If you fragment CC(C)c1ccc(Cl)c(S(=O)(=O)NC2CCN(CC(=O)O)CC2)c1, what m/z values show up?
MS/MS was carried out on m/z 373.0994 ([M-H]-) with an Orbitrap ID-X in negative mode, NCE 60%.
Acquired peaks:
> 63.962[100] O2S-
> 168.058[28]
> 64.970[26] HO2S-
> 232.020[23] C9H11ClNO2S-
> 77.965[21] NO2S-
> 132.081[16]
> 56.050[4] C3H6N-
> 196.043[3] C9H10NO2S-
> 116.050[3]
> 183.048[3] C9H11O2S-
> 79.981[3] H2NO2S-
> 111.092[2] C6H11N2-
